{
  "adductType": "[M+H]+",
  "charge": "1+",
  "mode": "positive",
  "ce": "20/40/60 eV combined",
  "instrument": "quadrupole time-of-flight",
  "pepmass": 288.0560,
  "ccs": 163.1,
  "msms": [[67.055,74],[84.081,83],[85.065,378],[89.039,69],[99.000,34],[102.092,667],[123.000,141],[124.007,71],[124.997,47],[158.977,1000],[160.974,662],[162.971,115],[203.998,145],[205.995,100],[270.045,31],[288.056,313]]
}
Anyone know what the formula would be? C13H15Cl2NO2. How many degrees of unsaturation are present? 6. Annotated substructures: amide, benzene ring, aryl chloride. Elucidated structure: O=C(Cc1ccc(Cl)cc1Cl)NCC1CCCO1. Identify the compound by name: 2-(2,4-dichlorophenyl)-N-[(oxolan-2-yl)methyl]acetamide.
